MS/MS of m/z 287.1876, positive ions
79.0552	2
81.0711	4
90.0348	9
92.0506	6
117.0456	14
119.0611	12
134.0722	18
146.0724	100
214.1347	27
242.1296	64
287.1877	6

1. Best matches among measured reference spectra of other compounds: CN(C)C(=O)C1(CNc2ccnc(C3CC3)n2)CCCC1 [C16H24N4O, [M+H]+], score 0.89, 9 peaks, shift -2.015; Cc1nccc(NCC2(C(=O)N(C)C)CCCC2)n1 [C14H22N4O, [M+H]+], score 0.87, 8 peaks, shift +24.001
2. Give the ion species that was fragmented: [M+H]+
3. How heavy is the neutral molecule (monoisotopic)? 286.1794
4. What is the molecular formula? C16H22N4O
5. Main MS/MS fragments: 242.1296 C14H16N3O+; 214.1347 C13H16N3+; 146.0724 C8H8N3+
6. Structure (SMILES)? c1(C#N)ccc(C)nc1NCC1(C(=O)N(C)C)CCCC1
7. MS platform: Bruker timsTOF Pro 2
8. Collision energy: 20/40/60 eV combined
9. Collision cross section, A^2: 169.0
